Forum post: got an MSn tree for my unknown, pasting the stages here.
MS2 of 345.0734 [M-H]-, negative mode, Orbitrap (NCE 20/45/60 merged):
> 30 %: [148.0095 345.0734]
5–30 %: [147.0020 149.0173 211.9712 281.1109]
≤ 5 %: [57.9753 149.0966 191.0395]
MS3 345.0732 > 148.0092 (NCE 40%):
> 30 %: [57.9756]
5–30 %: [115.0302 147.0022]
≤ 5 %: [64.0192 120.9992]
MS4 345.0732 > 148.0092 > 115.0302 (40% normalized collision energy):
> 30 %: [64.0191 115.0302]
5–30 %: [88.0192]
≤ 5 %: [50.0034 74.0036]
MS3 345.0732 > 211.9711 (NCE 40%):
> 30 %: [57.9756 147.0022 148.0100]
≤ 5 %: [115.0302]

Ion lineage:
C17H17N2O2S2- -(C10H13O2S)-> C7H4N2S- -(HS)-> C7H3N2-
C17H17N2O2S2- -(C10H13)-> C7H4N2O2S2-
Question: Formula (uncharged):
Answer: C17H18N2O2S2
Question: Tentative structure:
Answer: Cc1cc(C)c(C)c(S(=O)(=O)Nc2ccc3ncsc3c2)c1C
